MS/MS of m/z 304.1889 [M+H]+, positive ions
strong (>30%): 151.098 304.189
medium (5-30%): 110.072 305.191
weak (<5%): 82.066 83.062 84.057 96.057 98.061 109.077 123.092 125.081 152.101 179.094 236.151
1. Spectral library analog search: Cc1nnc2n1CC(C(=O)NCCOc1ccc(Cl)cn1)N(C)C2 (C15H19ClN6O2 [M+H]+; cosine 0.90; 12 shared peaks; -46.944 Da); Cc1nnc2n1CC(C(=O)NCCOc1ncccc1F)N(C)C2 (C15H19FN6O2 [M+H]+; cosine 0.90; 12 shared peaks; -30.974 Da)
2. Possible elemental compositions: C16H24F3NO (+2.1 ppm), C14H21N7O (+2.9 ppm), C14H29N3S2 (+4.4 ppm), C18H25NO3 (-6.0 ppm); 16 CHNOPSFCl formulas within 10 ppm
3. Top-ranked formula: C14H21N7O
4. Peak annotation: 179.094 C8H11N4O+, 151.098 C7H11N4+, 110.072 C5H8N3+, 98.061 C5H8NO+, 83.062 C4H7N2+
5. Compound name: 3,7-dimethyl-N-[2-(4-methyl-1H-pyrazol-1-yl)ethyl]-5H,6H,7H,8H-[1,2,4]triazolo[4,3-a]pyrazine-6-carboxamide
6. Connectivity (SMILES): Cc1cnn(CCNC(=O)C2Cn3c(C)nnc3CN2C)c1
7. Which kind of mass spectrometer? Bruker timsTOF Pro 2
8. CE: 20/40/60 eV combined
9. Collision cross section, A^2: 168.1
